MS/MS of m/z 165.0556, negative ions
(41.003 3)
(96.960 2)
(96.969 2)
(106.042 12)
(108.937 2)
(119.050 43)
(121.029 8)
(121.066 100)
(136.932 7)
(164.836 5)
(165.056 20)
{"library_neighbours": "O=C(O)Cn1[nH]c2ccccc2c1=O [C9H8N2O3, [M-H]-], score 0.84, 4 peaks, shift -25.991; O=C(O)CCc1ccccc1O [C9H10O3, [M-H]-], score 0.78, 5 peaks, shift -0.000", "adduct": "[M-H]-", "candidate_formulas": "C7H12F2S (+0.6 ppm), C9H10O3 (-0.7 ppm), C4H11ClN4O (+4.4 ppm)", "formula": "C9H10O3", "precursor_ion": "C9H9O3-", "neutral_losses": "CO2 (carbon dioxide) to 121.066, CH2O2 (formic acid (or H2O + CO)) to 119.050", "class": "Phenylpropanoids and polyketides / Phenylpropanoic acids", "smiles": "c1cc(O)cc(CCC(=O)O)c1", "instrument": "Orbitrap ID-X", "collision_energy": "NCE 20/30/60 merged"}
